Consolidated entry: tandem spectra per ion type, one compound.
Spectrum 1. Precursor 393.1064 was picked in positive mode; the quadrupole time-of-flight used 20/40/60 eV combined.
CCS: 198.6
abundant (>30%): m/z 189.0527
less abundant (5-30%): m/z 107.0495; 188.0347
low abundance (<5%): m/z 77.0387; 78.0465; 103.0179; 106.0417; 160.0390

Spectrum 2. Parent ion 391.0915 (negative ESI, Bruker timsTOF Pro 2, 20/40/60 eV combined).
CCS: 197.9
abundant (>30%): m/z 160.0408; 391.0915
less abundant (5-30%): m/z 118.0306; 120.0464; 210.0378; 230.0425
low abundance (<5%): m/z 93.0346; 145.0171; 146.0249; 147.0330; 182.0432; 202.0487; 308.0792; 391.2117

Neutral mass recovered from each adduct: 392.0991 from 393.1064 as [M+H]+; 392.0988 from 391.0915 as [M-H]-.
Question: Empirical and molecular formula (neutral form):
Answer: C19H15F3N2O4
Question: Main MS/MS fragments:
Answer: from the [M+H]+ precursor, 189.0527 C9H8F3O+; 188.0347 C10H6NO3+; 107.0495 C7H7O+; 78.0465 C6H6+
Question: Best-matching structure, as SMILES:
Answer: CN1C(=O)c2ccc(C(=O)NCc3ccc(OCC(F)(F)F)cc3)cc2C1=O
